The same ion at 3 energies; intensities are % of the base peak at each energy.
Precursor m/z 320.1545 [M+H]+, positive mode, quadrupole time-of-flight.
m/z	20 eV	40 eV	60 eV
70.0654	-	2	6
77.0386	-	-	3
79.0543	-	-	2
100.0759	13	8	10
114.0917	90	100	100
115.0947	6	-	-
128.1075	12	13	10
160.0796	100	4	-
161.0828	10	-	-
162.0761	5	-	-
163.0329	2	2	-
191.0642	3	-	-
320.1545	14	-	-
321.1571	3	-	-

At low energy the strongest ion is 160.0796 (C7H14NOS+), but at high energy 114.0917 (C6H12NO+) outgrows it.
{"fragments": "160.0796 C7H14NOS+, 128.1075 C7H14NO+, 114.0917 C6H12NO+, 100.0759 C5H10NO+", "formula": "C15H21N5OS", "smiles": "Cc1cccc(-n2nnnc2SCCN2CCOCC2C)c1", "name": "3-methyl-4-(2-{[1-(3-methylphenyl)-1H-1,2,3,4-tetrazol-5-yl]sulfanyl}ethyl)morpholine"}
